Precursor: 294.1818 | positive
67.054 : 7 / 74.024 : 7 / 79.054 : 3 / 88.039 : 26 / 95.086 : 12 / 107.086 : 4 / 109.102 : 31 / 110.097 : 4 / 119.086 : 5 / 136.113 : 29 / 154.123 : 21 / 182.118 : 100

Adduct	[M+H]+
Formula	C15H23N3O3
Smiles	C12CCCCC1CC(C(=O)O)N2Cc1nc(CCC)no1
Instrument	Bruker timsTOF Pro 2
Collision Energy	40 eV
Ccs	171.1
